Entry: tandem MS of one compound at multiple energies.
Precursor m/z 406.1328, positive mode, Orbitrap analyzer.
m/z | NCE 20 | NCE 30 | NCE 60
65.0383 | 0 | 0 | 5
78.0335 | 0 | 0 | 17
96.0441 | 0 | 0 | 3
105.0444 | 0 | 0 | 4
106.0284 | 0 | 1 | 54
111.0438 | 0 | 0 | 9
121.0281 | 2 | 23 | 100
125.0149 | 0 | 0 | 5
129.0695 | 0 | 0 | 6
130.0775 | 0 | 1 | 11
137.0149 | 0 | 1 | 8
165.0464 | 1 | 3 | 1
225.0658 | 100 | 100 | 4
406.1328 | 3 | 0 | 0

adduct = [M+H]+
fragments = 225.0658 C13H9N2O2+, 130.0775 C10H10+, 106.0284 C6H4NO+, 78.0335 C5H4N+
formula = C23H20ClN3O2
smiles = N(CC1(c2ccc(Cl)cc2)CC1)C(=O)c1ccc(NC(=O)c2ccncc2)cc1
